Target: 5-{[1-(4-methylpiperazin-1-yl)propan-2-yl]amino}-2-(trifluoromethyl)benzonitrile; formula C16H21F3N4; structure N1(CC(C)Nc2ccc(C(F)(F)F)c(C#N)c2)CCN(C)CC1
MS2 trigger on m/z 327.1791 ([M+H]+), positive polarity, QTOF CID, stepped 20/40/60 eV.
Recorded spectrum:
m/e	70.0653	84.0810	97.0765	98.0841	98.0967	99.0936	101.1078	111.0920	113.1076	126.1157	141.1395	152.0314	159.0362	179.0424	193.0769	207.0736	227.0799	267.1608	307.1739	327.1801
RelativeIntensity	23	7	19	15	30	8	7	5	5	8	100	15	8	14	10	24	9	10	26	86
annotation	C4H8N+	C5H10N+	C5H9N2+	C5H10N2+	C6H12N+	C5H11N2+	C5H13N2+	C6H11N2+	C6H13N2+	C7H14N2+	C8H17N2+	C8H4F2N+	-	C9H5F2N2+	-	C11H9F2N2+	C11H10F3N2+	C16H19N4+	C16H21F2N4+	C16H22F3N4+
Collision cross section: 173.5
